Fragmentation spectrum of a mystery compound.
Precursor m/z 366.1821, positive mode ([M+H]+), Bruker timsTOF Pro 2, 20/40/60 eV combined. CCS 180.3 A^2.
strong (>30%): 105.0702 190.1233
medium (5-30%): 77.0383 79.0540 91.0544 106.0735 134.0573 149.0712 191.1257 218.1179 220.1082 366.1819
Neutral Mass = 365.1739
Precursor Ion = C21H24N3O3+
Fragments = 220.1082 C11H14N3O2+; 190.1233 C12H16NO+; 149.0712 C8H9N2O+; 105.0702 C8H9+; 91.0544 C7H7+; 79.0540 C6H7+; 77.0383 C6H5+
Diagnostic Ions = 91.0544 = benzyl/tropylium; 77.0383 = phenyl
Formula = C21H23N3O3
Rdbe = 12
Groups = amide; methoxy; benzene ring
Smiles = COc1ccccc1-c1noc(C(C)NC(=O)CC(C)c2ccccc2)n1
